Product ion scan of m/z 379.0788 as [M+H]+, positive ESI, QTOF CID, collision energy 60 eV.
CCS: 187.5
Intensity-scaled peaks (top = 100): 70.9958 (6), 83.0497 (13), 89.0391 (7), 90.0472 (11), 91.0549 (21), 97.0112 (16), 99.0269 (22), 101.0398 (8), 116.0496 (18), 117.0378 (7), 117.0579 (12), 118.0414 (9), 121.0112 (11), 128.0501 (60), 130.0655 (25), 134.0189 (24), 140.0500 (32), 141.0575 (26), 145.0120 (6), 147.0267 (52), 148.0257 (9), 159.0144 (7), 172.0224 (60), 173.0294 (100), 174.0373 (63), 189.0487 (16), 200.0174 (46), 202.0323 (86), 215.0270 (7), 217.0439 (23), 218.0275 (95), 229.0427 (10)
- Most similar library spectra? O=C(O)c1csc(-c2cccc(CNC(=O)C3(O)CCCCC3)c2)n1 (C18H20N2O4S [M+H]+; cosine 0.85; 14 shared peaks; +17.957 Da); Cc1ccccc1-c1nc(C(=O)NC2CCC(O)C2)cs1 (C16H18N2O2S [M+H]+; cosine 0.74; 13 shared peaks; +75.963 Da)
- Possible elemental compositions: C17H18N2O4S2 (+1.9 ppm), C14H17ClF2N4O2S (-3.6 ppm), C14H20Cl2N4O2S (+8.3 ppm), C11H13F6N4O2P (+9.2 ppm), C14H26Cl2FO2PS (-9.8 ppm); 178 CHNOPSFCl formulas within 10 ppm
- State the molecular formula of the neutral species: C17H18N2O4S2
- Which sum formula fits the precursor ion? C17H19N2O4S2+
- What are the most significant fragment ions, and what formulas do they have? 218.0275 C11H8NO2S+, 202.0323 C11H8NOS+, 174.0373 C10H8NS+, 172.0224 C10H6NS+, 128.0501 C9H6N+
- Which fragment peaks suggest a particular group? 91.0549 = benzyl/tropylium
- Propose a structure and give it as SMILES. C(=O)(O)c1csc(-c2cccc(CNC(=O)C3(O)CCSCC3)c2)n1
